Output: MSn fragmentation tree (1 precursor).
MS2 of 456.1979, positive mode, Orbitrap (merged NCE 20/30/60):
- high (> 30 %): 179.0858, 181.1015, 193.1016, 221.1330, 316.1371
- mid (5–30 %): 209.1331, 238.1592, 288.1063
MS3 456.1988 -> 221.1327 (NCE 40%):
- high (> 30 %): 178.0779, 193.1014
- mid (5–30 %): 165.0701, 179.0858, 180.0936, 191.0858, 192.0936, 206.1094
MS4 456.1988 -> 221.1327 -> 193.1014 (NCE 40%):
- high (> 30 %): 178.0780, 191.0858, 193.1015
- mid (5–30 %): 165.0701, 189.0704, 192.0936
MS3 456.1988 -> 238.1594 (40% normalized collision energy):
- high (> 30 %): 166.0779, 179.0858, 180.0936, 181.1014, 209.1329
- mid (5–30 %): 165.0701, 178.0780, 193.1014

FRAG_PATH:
C21H34N3O4S2+ -(C4H17N3O4S2)-> C17H17+ -(C2H4)-> C15H13+
C21H34N3O4S2+ -(C4H14N2O4S2)-> C17H20N+
- Adduct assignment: [M+NH4]+
- Formula: C21H30N2O4S2
- What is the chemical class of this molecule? Benzene and substituted derivatives / Biphenyls and derivatives
- Structure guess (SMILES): CC(CNS(=O)(=O)C(C)C)c1ccc(-c2ccc(CCNS(C)(=O)=O)cc2)cc1
- Compound: Mibampator
